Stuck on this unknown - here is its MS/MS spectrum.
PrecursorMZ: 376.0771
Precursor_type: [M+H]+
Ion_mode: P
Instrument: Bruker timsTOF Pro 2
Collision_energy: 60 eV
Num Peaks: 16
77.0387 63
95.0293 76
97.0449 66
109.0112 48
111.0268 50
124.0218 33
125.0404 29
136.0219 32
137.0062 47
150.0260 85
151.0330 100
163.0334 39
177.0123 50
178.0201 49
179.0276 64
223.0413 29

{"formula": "C17H14FN3O4S", "groups": "amide, benzene ring, furan, thiazole, aryl fluoride", "smiles": "Cc1oc(C(N)=O)cc1-c1csc(NC(=O)COc2ccccc2F)n1"}
